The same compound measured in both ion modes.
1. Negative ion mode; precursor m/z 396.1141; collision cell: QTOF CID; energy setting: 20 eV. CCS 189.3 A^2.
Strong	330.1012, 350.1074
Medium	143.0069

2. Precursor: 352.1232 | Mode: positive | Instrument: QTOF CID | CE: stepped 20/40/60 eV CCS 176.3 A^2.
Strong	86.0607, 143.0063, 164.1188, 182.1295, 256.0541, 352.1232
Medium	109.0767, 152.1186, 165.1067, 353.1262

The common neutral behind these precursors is 351.1159 from 396.1141 as [M+HCOO]-; 351.1159 from 352.1232 as [M+H]+.
FORMULA: C17H19ClFN3O2
FRAGMENTS: from the [M+HCOO]- precursor, 350.1074 C17H18ClFN3O2-; 330.1012 C17H17ClN3O2-; 143.0069 C7H5ClF-
SMILES: Cc1nn(C)cc1C1OCCC1NC(=O)Cc1cccc(Cl)c1F
